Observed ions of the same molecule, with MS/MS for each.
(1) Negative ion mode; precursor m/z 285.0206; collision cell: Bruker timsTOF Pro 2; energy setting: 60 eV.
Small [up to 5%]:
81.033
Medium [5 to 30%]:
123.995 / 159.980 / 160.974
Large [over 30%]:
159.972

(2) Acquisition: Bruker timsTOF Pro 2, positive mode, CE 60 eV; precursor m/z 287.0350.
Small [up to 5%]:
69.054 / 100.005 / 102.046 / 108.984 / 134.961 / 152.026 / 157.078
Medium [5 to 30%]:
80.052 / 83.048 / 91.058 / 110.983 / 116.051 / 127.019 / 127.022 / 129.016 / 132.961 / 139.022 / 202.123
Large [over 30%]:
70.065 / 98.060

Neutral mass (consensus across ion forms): 286.0279 from 285.0206 as [M-H]-, 286.0277 from 287.0350 as [M+H]+
FORMULA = C12H12Cl2N2O2
FRAGMENTS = from the [M+H]+ precursor, 152.026 C8H7ClN+, 108.984 C6H2Cl+, 98.060 C5H8NO+, 70.065 C4H8N+
SMILES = O=C1CCCC(C(=O)Nc2ccc(Cl)c(Cl)c2)N1
NAME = (2R)-N-(3,4-dichlorophenyl)-6-oxopiperidine-2-carboxamide
